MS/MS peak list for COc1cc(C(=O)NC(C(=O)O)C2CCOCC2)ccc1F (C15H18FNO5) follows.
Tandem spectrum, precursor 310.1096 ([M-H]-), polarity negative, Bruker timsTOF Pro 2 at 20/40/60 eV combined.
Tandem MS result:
310.1097;100[C15H17FNO5-] 266.1194;92[C14H17FNO3-] 110.0170;58[C6H3FO-] 125.0410;28[C7H6FO-] 168.0465;13[C8H7FNO2-] 89.0028;11[C6HO-] 90.0105;8[C6H2O-] 139.0204;5[C7H4FO2-]
CCS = 176.2
